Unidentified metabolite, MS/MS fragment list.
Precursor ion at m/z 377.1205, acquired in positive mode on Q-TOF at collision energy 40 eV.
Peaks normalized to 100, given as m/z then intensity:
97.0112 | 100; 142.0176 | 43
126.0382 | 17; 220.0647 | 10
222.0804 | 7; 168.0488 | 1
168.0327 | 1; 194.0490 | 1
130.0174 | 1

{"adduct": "[M+H]+", "formula": "C18H21ClN4OS", "smiles": "CC(=O)N(Cc1ccsc1)C1CC12CCN(c1ncc(Cl)cn1)CC2"}
